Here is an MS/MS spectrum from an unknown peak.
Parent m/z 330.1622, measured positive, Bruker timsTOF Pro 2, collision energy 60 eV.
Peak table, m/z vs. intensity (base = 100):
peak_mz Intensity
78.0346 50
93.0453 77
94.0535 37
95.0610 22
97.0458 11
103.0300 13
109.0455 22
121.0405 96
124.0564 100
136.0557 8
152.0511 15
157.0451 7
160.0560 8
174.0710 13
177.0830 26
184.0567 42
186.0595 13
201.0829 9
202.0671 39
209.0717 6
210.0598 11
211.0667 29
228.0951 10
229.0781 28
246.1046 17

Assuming [M+H]+, subtracting the adduct gives 330.1622 - 1.0073 = 329.1549 Da for the neutral.
Mass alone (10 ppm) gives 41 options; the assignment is C18H20FN3O2, error +2.9 ppm, RDBE 10.
So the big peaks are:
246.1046 C13H13FN3O+, loss of C5H8O
229.0781 C13H10FN2O+, loss of C5H11NO
211.0667 C13H8FN2+, loss of C5H13NO2
210.0598 C13H7FN2+, loss of C5H14NO2
186.0595 C11H7FN2+, loss of C7H14NO2
152.0511 C8H7FNO+, loss of C10H14N2O
124.0564 C7H7FN+, loss of C11H14N2O2
109.0455 C7H6F+, loss of C11H15N3O2; fluorobenzyl
93.0453 C5H5N2+, loss of C13H16FNO2
Annotation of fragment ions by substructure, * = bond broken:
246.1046 *Nc1ccc(C(=O)Nc2ccc(F)c(C)c2)cn1
229.0781 *c1ccc(C(=O)Nc2ccc(F)c(C)c2)cn1
152.0511 *C(=O)Nc1ccc(F)c(C)c1
124.0564 *Nc1ccc(F)c(C)c1
Structure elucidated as Cc1cc(NC(=O)c2ccc(NC(=O)C(C)(C)C)nc2)ccc1F; its formula is C18H20FN3O2.
